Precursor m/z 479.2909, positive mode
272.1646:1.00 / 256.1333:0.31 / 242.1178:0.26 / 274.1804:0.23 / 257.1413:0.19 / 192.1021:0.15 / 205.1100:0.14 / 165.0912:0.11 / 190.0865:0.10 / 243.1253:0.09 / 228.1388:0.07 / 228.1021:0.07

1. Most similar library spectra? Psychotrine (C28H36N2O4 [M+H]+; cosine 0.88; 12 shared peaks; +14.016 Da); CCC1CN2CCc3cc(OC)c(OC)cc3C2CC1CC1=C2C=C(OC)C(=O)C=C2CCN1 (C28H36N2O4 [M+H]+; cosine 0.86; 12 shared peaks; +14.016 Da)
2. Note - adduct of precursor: [M+H]+
3. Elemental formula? C29H38N2O4
4. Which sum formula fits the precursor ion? C29H39N2O4+
5. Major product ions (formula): 274.1804 C17H24NO2+; 272.1646 C17H22NO2+; 257.1413 C16H19NO2+; 256.1333 C16H18NO2+; 242.1178 C15H16NO2+; 205.1100 C12H15NO2+; 192.1021 C11H14NO2+; 165.0912 C10H13O2+
6. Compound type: Alkaloids and derivatives / Emetine alkaloids
7. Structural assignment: CCC1CN2CCc3cc(OC)c(OC)cc3C2CC1CC1=NCCc2cc(OC)c(OC)cc21
8. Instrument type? Orbitrap ID-X
9. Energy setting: NCE 60%
